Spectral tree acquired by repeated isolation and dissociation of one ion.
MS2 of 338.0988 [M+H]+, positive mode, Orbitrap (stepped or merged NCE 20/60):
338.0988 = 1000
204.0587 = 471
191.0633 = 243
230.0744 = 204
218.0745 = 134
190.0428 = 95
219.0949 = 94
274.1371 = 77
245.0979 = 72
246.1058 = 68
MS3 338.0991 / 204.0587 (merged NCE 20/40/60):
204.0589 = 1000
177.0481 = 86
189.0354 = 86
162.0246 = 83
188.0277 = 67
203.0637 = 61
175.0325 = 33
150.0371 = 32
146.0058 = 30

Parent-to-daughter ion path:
C15H20N3O2S2+, minus C5H10O2S gives C10H10N3S+
FORMULA	C15H19N3O2S2
SMILES	n1cnc2sc3c(c2c1N1CCS(=O)(=O)C(C)(C)C1)CCC3
